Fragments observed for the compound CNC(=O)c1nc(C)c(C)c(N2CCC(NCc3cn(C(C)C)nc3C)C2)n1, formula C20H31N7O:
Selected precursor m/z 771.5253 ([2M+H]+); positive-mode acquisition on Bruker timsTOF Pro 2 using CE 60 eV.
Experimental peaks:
137.108	999	C8H13N2+
95.061	108	C5H7N2+
262.166	42	C13H20N5O+
248.153	38	C12H18N5O+
386.266	36	C20H32N7O+
Collision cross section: 277.4
